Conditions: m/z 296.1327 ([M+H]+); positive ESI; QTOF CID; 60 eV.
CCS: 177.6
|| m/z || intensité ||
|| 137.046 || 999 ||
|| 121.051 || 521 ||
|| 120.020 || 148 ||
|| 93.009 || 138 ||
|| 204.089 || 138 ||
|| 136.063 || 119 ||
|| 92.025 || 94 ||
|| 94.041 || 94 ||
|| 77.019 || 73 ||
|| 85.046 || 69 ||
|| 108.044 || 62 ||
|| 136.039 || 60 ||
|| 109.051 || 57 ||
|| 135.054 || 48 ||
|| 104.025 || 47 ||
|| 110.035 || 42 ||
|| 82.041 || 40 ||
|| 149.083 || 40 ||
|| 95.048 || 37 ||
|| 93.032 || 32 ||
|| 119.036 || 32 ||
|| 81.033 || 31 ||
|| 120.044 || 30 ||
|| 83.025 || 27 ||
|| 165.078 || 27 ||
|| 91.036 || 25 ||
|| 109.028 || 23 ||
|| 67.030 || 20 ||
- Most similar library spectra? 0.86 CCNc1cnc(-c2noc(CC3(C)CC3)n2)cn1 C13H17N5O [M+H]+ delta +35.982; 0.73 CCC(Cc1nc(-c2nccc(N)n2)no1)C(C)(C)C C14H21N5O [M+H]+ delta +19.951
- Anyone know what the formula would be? C13H15F2N5O
- Exam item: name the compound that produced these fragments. 5-{5-[(3,3-difluorocyclobutyl)methyl]-1,2,4-oxadiazol-3-yl}-N-ethylpyrazin-2-amine
- Write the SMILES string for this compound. c1(NCC)cnc(-c2noc(CC3CC(F)(F)C3)n2)cn1
